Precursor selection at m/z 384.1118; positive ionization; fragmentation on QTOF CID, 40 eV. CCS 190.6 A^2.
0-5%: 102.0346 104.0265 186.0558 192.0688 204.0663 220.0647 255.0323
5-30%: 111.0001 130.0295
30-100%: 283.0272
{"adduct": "[M+H]+", "formula": "C20H18ClN3O3", "smiles": "CC1(O)CCN(C(=O)c2ccccc2-c2nc(-c3cccc(Cl)c3)no2)C1", "name": "1-{2-[3-(3-chlorophenyl)-1,2,4-oxadiazol-5-yl]benzoyl}-3-methylpyrrolidin-3-ol"}
